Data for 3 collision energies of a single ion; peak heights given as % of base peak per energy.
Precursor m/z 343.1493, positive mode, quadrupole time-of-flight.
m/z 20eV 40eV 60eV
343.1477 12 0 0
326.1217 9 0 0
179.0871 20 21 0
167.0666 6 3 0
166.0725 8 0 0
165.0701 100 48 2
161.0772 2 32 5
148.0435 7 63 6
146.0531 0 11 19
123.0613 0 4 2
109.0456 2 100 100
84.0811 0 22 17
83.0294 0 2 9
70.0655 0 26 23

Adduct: [M+H]+
Formula: C16H23FN2O3S
Smiles: CC(CC(=O)N1CCCC1CS(N)(=O)=O)Cc1cccc(F)c1
